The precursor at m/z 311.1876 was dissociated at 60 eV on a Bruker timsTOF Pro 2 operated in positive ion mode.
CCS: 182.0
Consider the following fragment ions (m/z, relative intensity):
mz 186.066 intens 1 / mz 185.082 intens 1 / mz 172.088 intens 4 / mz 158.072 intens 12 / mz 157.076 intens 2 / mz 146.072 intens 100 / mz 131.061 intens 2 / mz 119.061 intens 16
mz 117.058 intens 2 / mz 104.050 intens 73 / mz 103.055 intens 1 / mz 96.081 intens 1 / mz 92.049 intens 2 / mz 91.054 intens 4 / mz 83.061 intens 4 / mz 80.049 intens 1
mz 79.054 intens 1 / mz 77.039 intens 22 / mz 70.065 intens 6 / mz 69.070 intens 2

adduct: [M+H]+
neutral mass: 310.1794
precursor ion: C18H23N4O+
fragments: 146.072 C8H8N3+, 104.050 C7H6N+, 77.039 C6H5+
diagnostic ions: 77.039 = phenyl
formula: C18H22N4O
rdbe: 10
groups: amide, benzene ring
smiles: CC(C1CC1)N(C(=O)Cn1cnc(-c2ccccc2)n1)C1CC1
